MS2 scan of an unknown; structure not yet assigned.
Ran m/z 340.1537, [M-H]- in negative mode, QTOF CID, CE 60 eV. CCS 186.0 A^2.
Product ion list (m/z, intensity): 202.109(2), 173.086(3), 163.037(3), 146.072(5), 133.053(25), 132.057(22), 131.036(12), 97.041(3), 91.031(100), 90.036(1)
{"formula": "C16H19N7O2", "smiles": "Cn1c(N2CCC(Nc3ncnn4cccc34)C2)cc(=O)n(C)c1=O"}
